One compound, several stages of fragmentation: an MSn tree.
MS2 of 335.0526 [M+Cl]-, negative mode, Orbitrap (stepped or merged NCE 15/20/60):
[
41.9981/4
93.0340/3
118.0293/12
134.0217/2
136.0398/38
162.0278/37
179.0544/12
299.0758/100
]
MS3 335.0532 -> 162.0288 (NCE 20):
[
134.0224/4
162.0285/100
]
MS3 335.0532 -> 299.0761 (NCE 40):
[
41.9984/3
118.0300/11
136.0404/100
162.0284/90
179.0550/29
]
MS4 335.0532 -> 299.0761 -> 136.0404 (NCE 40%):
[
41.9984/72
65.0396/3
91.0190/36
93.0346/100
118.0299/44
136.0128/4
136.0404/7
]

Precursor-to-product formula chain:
C12H11ClF3N4O2- -(C7H8ClNO2)-> C5H3F3N3-
C12H11ClF3N4O2- -(ClH)-> C12H10F3N4O2- -(C5H4F3N3)-> C7H6NO2-
- Which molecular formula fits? C12H11F3N4O2
- Annotated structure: CC(NC(=O)c1ccccc1O)c1nc(C(F)(F)F)n[nH]1
